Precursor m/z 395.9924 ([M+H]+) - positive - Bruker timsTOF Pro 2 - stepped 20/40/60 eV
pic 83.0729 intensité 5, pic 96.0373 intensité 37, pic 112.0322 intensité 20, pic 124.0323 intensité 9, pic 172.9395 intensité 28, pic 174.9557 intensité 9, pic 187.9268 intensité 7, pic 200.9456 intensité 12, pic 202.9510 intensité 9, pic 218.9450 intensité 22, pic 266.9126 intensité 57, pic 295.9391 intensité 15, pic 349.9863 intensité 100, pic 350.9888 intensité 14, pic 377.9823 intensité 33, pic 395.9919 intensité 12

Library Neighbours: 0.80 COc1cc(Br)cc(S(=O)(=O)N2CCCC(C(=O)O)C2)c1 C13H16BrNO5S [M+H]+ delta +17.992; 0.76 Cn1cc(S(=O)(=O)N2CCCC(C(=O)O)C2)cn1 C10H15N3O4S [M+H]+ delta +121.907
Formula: C13H15BrFNO5S
Name: 1-(4-bromo-5-fluoro-2-methoxybenzenesulfonyl)piperidine-3-carboxylic acid
Smiles: COc1cc(Br)c(F)cc1S(=O)(=O)N1CCCC(C(=O)O)C1
